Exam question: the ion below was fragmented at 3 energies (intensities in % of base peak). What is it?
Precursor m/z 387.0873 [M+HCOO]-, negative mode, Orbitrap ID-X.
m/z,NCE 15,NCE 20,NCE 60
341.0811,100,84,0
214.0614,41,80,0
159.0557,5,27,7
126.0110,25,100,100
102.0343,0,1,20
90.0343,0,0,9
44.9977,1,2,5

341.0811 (C17H14ClN4O2-) rules the low-energy spectrum, and 126.0110 (C6H5ClN-) rules the high-energy one.
Peak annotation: 341.0811 C17H14ClN4O2-; 214.0614 C11H8N3O2-; 159.0557 C9H7N2O-; 126.0110 C6H5ClN-; 102.0343 C7H4N-
What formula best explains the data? C17H15ClN4O2
Structure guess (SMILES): Cn1nc(CNC(=O)Nc2ccccc2Cl)c2ccccc2c1=O
